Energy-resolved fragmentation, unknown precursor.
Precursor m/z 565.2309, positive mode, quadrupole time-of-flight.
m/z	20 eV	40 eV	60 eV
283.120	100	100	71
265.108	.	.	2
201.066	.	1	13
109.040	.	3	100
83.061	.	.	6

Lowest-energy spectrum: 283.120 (C15H15N4O2+) on top. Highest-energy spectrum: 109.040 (C5H5N2O+) on top.
Adduct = [2M+H]+
Fragments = 283.120 C15H15N4O2+, 201.066 C11H9N2O2+, 109.040 C5H5N2O+
Formula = C15H14N4O2
Smiles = c1(NC(=O)c2cnn(C)c2)cc(-c2ncco2)ccc1C
Name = 1-methyl-N-[2-methyl-5-(1,3-oxazol-2-yl)phenyl]-1H-pyrazole-4-carboxamide
